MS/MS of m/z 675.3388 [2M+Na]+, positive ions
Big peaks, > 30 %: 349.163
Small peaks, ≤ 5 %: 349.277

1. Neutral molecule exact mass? 326.1743
2. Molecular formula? C18H22N4O2
3. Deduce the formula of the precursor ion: C36H44N8NaO4+
4. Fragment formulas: 349.163 C18H22N4NaO2+
5. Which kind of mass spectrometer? Bruker timsTOF Pro 2
6. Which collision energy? 20 eV
7. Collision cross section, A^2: 262.8
